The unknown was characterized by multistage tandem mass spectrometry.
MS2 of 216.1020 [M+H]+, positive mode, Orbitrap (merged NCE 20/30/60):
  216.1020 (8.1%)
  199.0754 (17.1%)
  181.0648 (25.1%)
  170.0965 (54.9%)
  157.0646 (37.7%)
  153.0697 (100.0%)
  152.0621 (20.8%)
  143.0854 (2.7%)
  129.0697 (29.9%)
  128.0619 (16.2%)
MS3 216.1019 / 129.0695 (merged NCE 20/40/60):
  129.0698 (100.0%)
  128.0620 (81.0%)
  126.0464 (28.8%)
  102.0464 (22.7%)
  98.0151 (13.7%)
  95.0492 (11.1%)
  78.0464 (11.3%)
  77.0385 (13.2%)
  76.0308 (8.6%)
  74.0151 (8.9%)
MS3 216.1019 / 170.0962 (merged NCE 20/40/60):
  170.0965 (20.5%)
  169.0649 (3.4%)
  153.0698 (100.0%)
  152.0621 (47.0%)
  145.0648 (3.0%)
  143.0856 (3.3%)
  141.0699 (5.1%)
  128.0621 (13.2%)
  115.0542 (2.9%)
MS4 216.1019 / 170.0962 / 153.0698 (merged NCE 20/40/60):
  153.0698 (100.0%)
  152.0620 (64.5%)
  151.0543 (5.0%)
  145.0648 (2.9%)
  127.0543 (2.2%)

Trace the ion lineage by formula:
C13H14NO2+, minus C3H5NO2 gives C10H9+
C13H14NO2+, minus CH2O2 gives C12H12N+, minus H3N gives C12H9+
Q: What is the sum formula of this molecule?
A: C13H13NO2
Q: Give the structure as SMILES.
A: NC(Cc1cccc2ccccc12)C(=O)O
